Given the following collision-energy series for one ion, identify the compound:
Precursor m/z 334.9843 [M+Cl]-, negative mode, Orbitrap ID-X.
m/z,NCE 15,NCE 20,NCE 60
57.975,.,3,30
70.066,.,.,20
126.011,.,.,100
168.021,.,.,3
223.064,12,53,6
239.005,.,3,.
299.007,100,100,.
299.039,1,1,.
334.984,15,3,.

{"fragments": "299.007 C12H12ClN2OS2-, 57.975 CNS-", "formula": "C12H13ClN2OS2", "smiles": "O=C(CCSC1=NCCS1)Nc1ccc(Cl)cc1"}
